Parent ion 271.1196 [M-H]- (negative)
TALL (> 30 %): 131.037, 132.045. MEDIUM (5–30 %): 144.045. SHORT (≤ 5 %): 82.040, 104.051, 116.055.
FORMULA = C14H16N4O2
FRAGMENTS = 144.045 C9H6NO-; 132.045 C8H6NO-; 104.051 C7H6N-
NAME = 1-(1H-indol-4-yloxy)-3-(4-methyl-1H-1,2,3-triazol-1-yl)propan-2-ol
SMILES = [nH]1ccc2c(OCC(O)Cn3cc(C)nn3)cccc12
INSTRUMENT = Bruker timsTOF Pro 2
COLLISION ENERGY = 40 eV
CCS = 157.2
